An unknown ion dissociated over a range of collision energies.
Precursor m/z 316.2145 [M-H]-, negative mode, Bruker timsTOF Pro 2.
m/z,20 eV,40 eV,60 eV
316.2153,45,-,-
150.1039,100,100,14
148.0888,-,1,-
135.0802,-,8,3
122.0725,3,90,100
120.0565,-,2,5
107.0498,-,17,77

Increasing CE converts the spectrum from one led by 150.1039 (C8H12N3-) to one led by 122.0725 (C6H8N3-).
formula: C17H27N5O
name: 3-(3-cyclobutyl-1-methyl-1H-pyrazol-5-yl)-1-(1-cyclopropylpiperidin-4-yl)urea
smiles: Cn1nc(C2CCC2)cc1NC(=O)NC1CCN(C2CC2)CC1
